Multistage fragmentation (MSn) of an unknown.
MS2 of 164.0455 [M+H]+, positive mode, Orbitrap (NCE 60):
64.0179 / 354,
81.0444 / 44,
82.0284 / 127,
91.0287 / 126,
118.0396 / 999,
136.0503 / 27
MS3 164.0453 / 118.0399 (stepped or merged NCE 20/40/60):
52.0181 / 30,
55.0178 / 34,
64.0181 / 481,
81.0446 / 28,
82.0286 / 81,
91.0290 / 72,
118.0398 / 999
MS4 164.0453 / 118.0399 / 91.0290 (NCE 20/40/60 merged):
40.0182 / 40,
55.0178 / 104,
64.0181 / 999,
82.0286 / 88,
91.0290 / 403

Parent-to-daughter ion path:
C7H6N3O2+, minus CH2O2 gives C6H4N3+, minus CHN gives C5H3N2+
Neutral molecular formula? C7H5N3O2
Structure, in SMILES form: O=C(O)c1ncnc2[nH]ccc12
Library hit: 7H-PYRROLO[2,3-D]PYRIMIDINE-4-CARBOXYLIC ACID
